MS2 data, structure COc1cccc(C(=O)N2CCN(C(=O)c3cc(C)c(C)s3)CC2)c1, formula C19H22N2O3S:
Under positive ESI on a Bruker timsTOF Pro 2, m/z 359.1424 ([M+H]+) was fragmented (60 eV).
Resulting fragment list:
strong (>30%): 77.0390 139.0221
medium (5-30%): 67.0547 92.0264 107.0498 111.0272 135.0450 141.0186
weak (<5%): 79.0540
Collision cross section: 191.7
